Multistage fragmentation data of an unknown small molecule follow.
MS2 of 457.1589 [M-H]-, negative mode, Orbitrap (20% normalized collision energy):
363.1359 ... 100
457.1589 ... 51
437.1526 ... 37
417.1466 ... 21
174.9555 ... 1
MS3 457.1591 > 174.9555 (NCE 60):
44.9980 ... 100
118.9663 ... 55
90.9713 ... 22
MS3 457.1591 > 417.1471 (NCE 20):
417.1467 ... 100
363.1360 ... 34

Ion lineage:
C22H20F3N6O2- -(F2H2)-> C22H18FN6O2-
Best-fit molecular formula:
C22H21F3N6O2
Q: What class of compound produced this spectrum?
Anilides
Resolved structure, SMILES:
C=CC(=O)Nc1cc(C)ccc1Nc1nc(Nc2cc(OC)ncc2C)ncc1C(F)(F)F
